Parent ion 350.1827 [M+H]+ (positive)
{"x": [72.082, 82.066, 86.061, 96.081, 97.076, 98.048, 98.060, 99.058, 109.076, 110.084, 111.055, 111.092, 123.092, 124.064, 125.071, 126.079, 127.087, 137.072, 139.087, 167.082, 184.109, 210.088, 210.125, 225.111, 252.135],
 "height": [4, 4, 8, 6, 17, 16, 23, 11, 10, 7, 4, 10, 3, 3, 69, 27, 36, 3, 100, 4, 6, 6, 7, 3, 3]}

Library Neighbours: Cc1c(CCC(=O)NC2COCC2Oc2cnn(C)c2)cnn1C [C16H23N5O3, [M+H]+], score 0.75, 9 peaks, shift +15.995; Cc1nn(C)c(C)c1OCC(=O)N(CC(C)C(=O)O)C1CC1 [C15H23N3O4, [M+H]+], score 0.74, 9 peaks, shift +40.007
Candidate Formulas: C16H23N5O4 (+1.2 ppm), C18H30Cl2FN (+4.3 ppm), C16H24ClN7 (-7.9 ppm); 33 CHNOPSFCl formulas within 10 ppm
Formula: C16H23N5O4
Fragments: 139.087 C7H11N2O+, 127.087 C6H11N2O+, 125.071 C6H9N2O+
Rdbe: 8
Smiles: Cc1nn(C)c(C)c1OCC(=O)NC1COCC1Oc1cnn(C)c1
Instrument: Bruker timsTOF Pro 2
Collision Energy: 40 eV
Ccs: 174.2
